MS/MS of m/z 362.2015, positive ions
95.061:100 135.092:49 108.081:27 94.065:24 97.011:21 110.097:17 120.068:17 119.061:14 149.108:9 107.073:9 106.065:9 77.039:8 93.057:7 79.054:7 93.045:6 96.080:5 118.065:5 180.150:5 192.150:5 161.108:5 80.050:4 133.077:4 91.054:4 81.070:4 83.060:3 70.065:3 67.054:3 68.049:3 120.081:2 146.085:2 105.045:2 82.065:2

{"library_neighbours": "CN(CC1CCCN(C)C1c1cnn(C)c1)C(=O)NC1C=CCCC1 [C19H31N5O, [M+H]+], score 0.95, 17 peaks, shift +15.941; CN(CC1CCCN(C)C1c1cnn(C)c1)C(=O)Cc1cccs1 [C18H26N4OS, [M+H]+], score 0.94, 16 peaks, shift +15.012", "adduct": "[M+H]+", "candidate_formulas": "C18H27N5OS (+1.6 ppm), C12H29F2N5O3S (-4.7 ppm), C19H28N3O2P (+6.4 ppm), C10H26ClF2N9O (+7.0 ppm), C15H31N5OS2 (-7.7 ppm); 38 CHNOPSFCl formulas within 10 ppm", "formula": "C18H27N5OS", "fragments": "135.092 C8H11N2+, 120.068 C7H8N2+, 119.061 C7H7N2+, 110.097 C7H12N+, 108.081 C7H10N+, 97.011 C5H5S+, 95.061 C5H7N2+, 94.065 C6H8N+", "smiles": "CN(CC1CCCN(C)C1c1cnn(C)c1)C(=O)NCc1ccsc1", "instrument": "Bruker timsTOF Pro 2", "collision_energy": "60 eV", "ccs": "184.1"}
